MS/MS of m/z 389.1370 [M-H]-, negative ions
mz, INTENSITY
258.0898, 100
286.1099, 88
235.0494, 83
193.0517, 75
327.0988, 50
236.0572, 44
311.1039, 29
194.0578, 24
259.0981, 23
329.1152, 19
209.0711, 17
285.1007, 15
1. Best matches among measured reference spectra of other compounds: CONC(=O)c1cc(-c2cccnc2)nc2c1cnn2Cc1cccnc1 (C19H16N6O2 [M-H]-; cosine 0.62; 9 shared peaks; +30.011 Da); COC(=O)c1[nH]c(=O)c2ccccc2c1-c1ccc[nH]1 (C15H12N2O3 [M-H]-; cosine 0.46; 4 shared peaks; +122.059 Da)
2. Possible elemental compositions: C20H18N6O3 (+0.6 ppm), C10H19ClF4N10 (+6.1 ppm), C31H18 (+8.8 ppm); 137 CHNOPSFCl formulas within 10 ppm
3. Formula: C20H18N6O3
4. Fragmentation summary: 327.0988 C18H11N6O-; 286.1099 C17H12N5-; 193.0517 C11H5N4-
5. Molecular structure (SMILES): O=C(NOCCO)c1cc(-c2cccnc2)nc2c1cnn2Cc1cccnc1
6. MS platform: Bruker timsTOF Pro 2
7. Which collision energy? 40 eV
8. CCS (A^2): 202.8
